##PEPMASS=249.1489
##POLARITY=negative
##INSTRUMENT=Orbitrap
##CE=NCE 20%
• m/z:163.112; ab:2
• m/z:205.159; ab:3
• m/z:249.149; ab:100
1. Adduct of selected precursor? [M-H]-
2. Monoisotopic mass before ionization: 250.1569
3. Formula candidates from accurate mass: C10H23ClN4O (+0.5 ppm), C9H23N4O2P (+1.3 ppm), C13H24F2S (-2.0 ppm), C15H22O3 (-2.9 ppm); 5 CHNOPSFCl formulas within 5 ppm
4. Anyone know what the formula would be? C15H22O3
5. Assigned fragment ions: 205.159 C14H21O-
6. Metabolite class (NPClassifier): Terpenoids; Sesquiterpenoids; Valerenane sesquiterpenoids
7. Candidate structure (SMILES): CC(=CC1CCC(C)C2C1=C(C)CC2O)C(=O)O
8. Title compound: Hydroxyvalerenic Acid
